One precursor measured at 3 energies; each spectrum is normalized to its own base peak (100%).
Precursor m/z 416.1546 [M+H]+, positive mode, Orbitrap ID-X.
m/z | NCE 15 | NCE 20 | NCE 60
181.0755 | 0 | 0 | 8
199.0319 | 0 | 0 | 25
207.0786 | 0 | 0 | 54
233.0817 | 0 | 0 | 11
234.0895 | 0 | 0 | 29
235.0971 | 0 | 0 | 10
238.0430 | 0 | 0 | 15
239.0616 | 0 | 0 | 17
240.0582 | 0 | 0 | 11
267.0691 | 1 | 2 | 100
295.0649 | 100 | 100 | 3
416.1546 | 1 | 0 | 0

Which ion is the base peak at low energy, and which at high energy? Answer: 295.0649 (C15H11N4OS+) and 267.0691 (C14H11N4S+), respectively.
{"formula": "C23H21N5OS", "smiles": "Cc1ccc(NC(=O)CSc2ccc(-c3ccc(-n4cccn4)cc3)nn2)c(C)c1"}
